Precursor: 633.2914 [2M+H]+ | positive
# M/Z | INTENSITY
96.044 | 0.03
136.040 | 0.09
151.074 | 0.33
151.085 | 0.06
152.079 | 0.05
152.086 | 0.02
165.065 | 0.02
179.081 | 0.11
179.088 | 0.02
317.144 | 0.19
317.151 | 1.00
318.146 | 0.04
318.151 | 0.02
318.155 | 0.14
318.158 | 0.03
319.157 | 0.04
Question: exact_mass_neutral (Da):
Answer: 316.1423
Question: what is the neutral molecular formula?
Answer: C17H20N2O4
Question: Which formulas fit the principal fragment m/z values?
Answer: 317.151 C17H21N2O4+, 179.081 C9H11N2O2+, 151.085 C8H11N2O+, 151.074 C9H11O2+, 136.040 C7H6NO2+
Question: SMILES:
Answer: COc1ccc(CN(C)C(=O)c2ccn(C)c(=O)c2)c(OC)c1
Question: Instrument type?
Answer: Bruker timsTOF Pro 2
Question: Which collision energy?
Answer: 40 eV
Question: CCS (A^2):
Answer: 238.6
